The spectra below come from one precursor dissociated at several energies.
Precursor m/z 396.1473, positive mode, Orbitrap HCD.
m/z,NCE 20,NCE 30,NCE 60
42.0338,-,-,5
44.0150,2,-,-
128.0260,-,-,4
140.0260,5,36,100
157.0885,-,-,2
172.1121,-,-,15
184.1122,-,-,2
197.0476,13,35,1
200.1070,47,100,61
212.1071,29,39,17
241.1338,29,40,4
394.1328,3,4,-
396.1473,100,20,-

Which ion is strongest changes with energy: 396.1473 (C22H23ClN3O2+) at the low end, 140.0260 (C7H7ClN+) at the high end.
1. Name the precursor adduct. [M+H]+
2. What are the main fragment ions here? 241.1338 C15H17N2O+, 212.1071 C14H14NO+, 200.1070 C13H14NO+, 197.0476 C9H10ClN2O+, 172.1121 C12H14N+, 140.0260 C7H7ClN+
3. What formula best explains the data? C22H22ClN3O2
4. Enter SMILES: Cc1ccc2c(c1)c(=O)c1c(n2C)CCN(CC(=O)Nc2ccccc2Cl)C1
5. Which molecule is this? N-(2-CHLOROPHENYL)-2-{5,8-DIMETHYL-10-OXO-1H,2H,3H,4H,5H,10H-BENZO[B]1,6-NAPHTHYRIDIN-2-YL}ACETAMIDE
